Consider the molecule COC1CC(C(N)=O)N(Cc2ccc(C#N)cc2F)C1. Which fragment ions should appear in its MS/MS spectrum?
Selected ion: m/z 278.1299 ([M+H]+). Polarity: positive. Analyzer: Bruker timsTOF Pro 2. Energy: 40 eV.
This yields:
107.0297:4.4[C7H4F+] 134.0406:100.0[C8H5FN+] 201.0831:25.0[C12H10FN2+] 233.1094:3.4[C13H14FN2O+]
